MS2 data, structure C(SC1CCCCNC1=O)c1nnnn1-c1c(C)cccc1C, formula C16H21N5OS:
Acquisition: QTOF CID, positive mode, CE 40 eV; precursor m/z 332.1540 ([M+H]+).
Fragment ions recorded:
[191.064, 100]
[147.092, 55]
[101.042, 51] C5H9S+
[158.064, 47] C7H12NOS+
[159.092, 45]
[130.069, 45] C6H12NS+
[82.065, 15] C5H8N+
[96.081, 13] C6H10N+
Collision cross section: 176.1
